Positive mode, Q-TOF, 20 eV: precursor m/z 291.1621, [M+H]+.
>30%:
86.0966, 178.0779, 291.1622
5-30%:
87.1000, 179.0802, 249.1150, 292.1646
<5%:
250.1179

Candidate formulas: C15H19FN4O (+1.8 ppm), C13H24FN2O2P (-3.9 ppm), C9H21F3N4O3 (-6.0 ppm), C10H22N6O2S (+8.0 ppm); 17 CHNOPSFCl formulas within 10 ppm
What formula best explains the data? C15H19FN4O
Assigned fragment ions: 249.1150 C12H14FN4O+; 178.0779 C9H9FN3+; 86.0966 C5H12N+
Neutral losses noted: C3H6 (propene) to 249.1150
Inferred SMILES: CC(C)N(C)CC(=O)Nc1cnn(-c2ccccc2F)c1
